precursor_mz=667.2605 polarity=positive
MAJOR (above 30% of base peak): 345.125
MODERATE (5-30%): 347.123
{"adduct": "[2M+Na]+", "neutral_mass": "322.1351", "formula": "C16H22N2O3S", "instrument": "Bruker timsTOF Pro 2", "collision_energy": "20 eV", "ccs": "245.0"}
